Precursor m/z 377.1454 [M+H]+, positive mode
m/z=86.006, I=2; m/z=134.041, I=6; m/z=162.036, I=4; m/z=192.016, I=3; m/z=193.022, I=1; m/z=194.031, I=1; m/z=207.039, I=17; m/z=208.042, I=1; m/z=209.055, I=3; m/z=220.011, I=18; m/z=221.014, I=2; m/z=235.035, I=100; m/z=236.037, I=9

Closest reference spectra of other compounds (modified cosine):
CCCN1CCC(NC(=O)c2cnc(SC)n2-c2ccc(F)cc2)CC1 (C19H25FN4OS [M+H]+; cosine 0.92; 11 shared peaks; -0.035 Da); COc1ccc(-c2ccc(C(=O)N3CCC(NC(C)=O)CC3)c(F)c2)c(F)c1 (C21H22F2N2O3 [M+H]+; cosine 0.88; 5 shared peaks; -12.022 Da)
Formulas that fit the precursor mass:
C15H22F2N4O3S (+0.1 ppm), C18H21FN4O2S (+3.2 ppm), C9H23Cl2FN10O (-9.6 ppm), C16H20F4N4S (+9.7 ppm); 113 CHNOPSFCl formulas within 10 ppm
Determine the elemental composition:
C18H21FN4O2S
Which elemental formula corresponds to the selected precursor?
C18H22FN4O2S+
Fragment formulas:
235.035 C11H8FN2OS+; 220.011 C10H5FN2OS+; 209.055 C10H10FN2S+; 207.039 C10H8FN2S+; 192.016 C9H5FN2S+
What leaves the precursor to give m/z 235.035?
C7H14N2O
Anyone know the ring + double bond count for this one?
10
Give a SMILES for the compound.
c1(SC)ncc(C(=O)NC2CCN(C(C)=O)CC2)n1-c1ccc(F)cc1
Instrument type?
Bruker timsTOF Pro 2
Energy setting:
40 eV
Collision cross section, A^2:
187.0
